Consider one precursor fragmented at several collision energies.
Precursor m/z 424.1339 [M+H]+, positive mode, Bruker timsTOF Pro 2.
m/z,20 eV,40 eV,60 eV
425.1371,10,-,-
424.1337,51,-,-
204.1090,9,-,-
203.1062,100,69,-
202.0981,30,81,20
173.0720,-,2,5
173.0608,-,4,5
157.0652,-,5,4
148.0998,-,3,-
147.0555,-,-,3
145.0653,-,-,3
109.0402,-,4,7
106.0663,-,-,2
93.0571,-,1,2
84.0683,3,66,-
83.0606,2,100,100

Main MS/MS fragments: 202.0981 C11H12N3O+; 84.0683 C4H8N2+; 83.0606 C4H7N2+. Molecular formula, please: C22H21N3O4S. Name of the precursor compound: N-(1,5-dimethyl-3-oxo-2-phenyl-2,3-dihydro-1H-pyrazol-4-yl)-4-methoxynaphthalene-1-sulfonamide. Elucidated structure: COc1ccc(S(=O)(=O)Nc2c(C)n(C)n(-c3ccccc3)c2=O)c2ccccc12.
